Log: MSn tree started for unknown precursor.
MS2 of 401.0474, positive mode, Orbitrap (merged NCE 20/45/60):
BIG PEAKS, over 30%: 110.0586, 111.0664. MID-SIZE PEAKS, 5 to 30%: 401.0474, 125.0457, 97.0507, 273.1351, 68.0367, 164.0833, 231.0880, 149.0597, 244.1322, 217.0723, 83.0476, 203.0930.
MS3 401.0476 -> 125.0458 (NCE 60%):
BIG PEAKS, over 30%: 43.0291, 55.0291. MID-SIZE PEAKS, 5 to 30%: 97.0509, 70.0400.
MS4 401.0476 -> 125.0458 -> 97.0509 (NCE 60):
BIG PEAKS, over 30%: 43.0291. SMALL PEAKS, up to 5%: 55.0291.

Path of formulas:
C14H18IN4O2+ -(C10H13IO)-> C4H5N4O+ -(CO)-> C3H5N4+
Identify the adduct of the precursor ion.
[M+H]+
State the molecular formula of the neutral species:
C14H17IN4O2
Based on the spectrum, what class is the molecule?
Organooxygen compounds / Ethers
Any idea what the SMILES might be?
COc1cc(C(C)C)c(Oc2cnc(N)nc2N)cc1I
